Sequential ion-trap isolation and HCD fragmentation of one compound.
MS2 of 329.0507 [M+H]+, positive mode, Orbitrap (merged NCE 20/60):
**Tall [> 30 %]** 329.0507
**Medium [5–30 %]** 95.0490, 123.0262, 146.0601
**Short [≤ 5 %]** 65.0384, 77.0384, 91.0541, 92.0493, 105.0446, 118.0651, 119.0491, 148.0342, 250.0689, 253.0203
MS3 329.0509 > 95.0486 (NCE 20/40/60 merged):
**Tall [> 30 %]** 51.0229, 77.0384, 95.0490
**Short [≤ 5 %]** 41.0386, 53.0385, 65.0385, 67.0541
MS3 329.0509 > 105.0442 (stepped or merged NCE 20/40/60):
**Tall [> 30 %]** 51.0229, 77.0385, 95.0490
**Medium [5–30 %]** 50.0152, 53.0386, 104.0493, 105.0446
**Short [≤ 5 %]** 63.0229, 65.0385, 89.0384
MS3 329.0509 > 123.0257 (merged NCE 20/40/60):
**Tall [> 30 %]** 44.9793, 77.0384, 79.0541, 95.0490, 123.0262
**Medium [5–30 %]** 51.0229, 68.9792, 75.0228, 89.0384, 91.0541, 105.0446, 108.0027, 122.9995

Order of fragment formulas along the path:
C17H14ClN2OS+ -(C10H7ClN2O)-> C7H7S+
FORMULA	C17H13ClN2OS
SMILES	Cc1ccc(Sc2cnn(-c3ccccc3)c(=O)c2Cl)cc1
